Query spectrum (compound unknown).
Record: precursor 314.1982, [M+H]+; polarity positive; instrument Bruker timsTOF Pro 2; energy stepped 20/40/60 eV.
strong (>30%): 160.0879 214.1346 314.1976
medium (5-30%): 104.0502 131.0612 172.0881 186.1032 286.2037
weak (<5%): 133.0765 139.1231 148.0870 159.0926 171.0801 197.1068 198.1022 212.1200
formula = C17H23N5O
smiles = Cc1cc(C)c(C#N)c(N2CCCC(N3CCNCC3=O)C2)n1
